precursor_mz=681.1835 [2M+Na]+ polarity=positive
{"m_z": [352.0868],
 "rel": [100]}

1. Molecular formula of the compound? C14H20ClN3O2S
2. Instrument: Bruker timsTOF Pro 2
3. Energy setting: 40 eV
4. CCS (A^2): 266.5
